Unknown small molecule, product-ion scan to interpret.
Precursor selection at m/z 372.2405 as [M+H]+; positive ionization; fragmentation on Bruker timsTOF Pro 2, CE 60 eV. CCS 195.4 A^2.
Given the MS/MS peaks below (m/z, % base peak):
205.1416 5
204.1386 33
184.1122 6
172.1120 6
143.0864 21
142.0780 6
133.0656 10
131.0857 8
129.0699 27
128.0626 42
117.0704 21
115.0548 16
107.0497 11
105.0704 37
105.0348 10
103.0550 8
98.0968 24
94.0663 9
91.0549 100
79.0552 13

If [M+H]+ is correct, the neutral compound is 372.2405 - 1.0073 = 371.2332 Da.
Mass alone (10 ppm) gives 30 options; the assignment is C20H29N5O2, error +3.0 ppm, RDBE 9.
Major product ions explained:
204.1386 C13H18NO+, loss of C7H12N4O
129.0699 C10H9+, loss of C10H21N5O2
128.0626 C10H8+, loss of C10H22N5O2
105.0704 C8H9+, loss of C12H21N5O2
91.0549 C7H7+, loss of C13H23N5O2
Conclusion: [1-({1-[(oxan-4-yl)methyl]-1H-1,2,3,4-tetrazol-5-yl}methyl)-3-phenylpiperidin-3-yl]methanol, C20H29N5O2, OCC1(c2ccccc2)CCCN(Cc2nnnn2CC2CCOCC2)C1.
